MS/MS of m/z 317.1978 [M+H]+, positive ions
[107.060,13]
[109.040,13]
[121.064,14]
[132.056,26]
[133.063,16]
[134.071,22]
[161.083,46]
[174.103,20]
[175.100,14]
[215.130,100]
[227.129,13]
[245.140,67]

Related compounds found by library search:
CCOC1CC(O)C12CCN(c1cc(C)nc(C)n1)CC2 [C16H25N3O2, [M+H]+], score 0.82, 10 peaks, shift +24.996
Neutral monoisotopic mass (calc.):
316.1899
Write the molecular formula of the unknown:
C17H24N4O2
Structural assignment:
CCOC1CC(O)C12CCN(c1nc(C)nc3[nH]ccc13)CC2
Assigned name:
3-ethoxy-7-{2-methyl-7H-pyrrolo[2,3-d]pyrimidin-4-yl}-7-azaspiro[3.5]nonan-1-ol
Instrument:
Bruker timsTOF Pro 2
Energy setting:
60 eV
CCS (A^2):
179.3
